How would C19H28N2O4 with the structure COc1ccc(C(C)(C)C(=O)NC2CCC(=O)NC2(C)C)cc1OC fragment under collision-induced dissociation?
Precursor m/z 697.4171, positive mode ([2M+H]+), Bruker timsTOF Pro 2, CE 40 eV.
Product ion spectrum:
MZ <- c(126.093, 143.119, 179.108, 349.213)
height <- c(4, 4, 47, 100)
ann <- c("C7H12NO+", "C7H15N2O+", "C11H15O2+", "C19H29N2O4+")
CCS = 251.1
